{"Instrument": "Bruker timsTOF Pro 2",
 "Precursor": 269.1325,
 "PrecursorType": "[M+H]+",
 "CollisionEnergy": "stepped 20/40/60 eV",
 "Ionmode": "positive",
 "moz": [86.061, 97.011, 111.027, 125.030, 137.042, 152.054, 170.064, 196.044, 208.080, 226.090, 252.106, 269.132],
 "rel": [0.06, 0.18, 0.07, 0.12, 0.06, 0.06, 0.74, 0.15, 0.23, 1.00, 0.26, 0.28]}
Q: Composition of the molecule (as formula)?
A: C13H20N2O2S
Q: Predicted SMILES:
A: CC(N)C(C)C(=O)N1CCOC(c2cccs2)C1
Q: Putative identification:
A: 3-amino-2-methyl-1-[2-(thiophen-2-yl)morpholin-4-yl]butan-1-one
